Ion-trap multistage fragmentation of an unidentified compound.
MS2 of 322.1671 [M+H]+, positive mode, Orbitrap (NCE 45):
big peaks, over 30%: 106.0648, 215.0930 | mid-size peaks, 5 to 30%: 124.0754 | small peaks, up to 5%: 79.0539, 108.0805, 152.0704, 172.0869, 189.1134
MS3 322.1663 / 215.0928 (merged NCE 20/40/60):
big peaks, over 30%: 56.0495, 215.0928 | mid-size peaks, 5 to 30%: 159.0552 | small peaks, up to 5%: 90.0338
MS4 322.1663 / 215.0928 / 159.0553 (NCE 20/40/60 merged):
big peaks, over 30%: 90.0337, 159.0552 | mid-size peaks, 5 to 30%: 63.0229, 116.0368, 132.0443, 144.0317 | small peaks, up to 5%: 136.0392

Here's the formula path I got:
C18H20N5O+, minus C7H9N gives C11H11N4O+, minus C2H4N2 gives C9H7N2O+
Q: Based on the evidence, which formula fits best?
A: C18H19N5O
Q: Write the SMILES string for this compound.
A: CCc1cccnc1C(=O)Nc1cccc(-c2nnc(C)n2C)c1
